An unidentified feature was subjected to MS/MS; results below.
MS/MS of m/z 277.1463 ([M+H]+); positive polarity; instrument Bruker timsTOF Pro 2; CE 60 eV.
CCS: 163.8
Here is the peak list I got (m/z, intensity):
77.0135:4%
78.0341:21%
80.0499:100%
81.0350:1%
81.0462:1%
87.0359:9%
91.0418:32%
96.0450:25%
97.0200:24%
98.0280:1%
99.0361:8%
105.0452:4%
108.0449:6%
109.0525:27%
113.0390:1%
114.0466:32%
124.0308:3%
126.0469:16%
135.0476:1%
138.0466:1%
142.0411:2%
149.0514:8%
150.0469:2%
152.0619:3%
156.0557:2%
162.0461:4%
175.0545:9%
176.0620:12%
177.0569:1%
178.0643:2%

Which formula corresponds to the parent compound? C14H17FN4O
Q: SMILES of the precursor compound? CCC(C)Oc1cc(CNc2ncc(F)cn2)ccn1
